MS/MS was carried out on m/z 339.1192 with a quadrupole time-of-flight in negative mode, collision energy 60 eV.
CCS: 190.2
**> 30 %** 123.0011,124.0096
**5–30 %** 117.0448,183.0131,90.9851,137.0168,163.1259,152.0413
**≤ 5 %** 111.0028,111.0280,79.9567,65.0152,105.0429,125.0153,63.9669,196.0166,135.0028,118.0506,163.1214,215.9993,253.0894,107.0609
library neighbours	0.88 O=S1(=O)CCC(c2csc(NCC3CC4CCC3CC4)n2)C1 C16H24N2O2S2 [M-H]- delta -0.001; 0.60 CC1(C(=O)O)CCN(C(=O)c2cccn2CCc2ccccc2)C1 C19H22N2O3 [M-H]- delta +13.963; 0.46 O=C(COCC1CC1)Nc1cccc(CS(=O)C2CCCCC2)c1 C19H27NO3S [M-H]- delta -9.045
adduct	[M-H]-
formula	C16H24N2O2S2
fragments	152.0413 C7H8N2S-, 137.0168 C6H5N2S-, 124.0096 C5H4N2S-, 123.0011 C5H3N2S-, 90.9851 C2H3O2S-
rdbe	6
smiles	O=S1(=O)CCC(c2csc(NCC3CCC4(CC3)CC4)n2)C1
